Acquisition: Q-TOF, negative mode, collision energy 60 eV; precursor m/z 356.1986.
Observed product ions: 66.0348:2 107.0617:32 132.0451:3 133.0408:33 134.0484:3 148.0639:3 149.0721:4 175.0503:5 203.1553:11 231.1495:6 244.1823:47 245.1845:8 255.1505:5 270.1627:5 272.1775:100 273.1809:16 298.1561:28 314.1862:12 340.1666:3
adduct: [M-H]-
neutral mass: 357.2052
precursor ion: C20H26N3O3-
fragments: 298.1561 C17H20N3O2-, 272.1775 C16H22N3O-, 244.1823 C15H22N3-
formula: C20H27N3O3
rdbe: 9
groups: amide, benzene ring, piperidine
smiles: CC(=O)Nc1cc(NC(C)=O)cc(C(=O)N2CCC3CCCCC3C2)c1
